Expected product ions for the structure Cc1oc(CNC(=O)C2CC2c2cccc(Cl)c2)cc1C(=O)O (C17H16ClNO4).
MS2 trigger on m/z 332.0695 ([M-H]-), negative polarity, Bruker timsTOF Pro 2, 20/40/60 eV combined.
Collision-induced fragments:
high, 30-100%: 332.0703 [C17H15ClNO4-] / 110.0617 [C6H8NO-] | mid, 5-30%: 288.0804 [C16H15ClNO2-] / 260.0843 [C15H15ClNO-] / 259.0406 / 194.0377 [C10H9ClNO-] / 176.0709 [C10H10NO2-] / 150.0562 [C8H8NO2-] / 135.0328 [C7H5NO2-] / 122.0613 [C7H8NO-] / 81.0227 [C4H3NO-] | low, 0-5%: 244.0889 [C15H15ClN-] / 232.0541 / 177.0116 [C10H6ClO-] / 163.0627 [C9H9NO2-]
Collision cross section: 184.6
